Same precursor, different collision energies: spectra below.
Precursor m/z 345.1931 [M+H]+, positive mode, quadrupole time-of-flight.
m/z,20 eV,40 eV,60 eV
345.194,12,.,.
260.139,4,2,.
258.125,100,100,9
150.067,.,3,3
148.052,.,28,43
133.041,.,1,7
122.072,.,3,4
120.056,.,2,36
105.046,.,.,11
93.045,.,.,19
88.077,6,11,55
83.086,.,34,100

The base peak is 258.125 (C14H16N3O2+) when the collision energy is low and 83.086 (C6H11+) when it is high.
Question: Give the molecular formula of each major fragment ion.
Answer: 258.125 C14H16N3O2+, 148.052 C7H6N3O+, 120.056 C6H6N3+, 105.046 C6H5N2+, 93.045 C5H5N2+, 88.077 C4H10NO+, 83.086 C6H11+
Question: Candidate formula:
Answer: C18H24N4O3
Question: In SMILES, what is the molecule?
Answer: O=c1[nH]cc(CN2CCOCC2)cc1-c1noc(C2CCCCC2)n1
Question: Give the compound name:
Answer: 3-(5-cyclohexyl-1,2,4-oxadiazol-3-yl)-5-[(morpholin-4-yl)methyl]-1,2-dihydropyridin-2-one
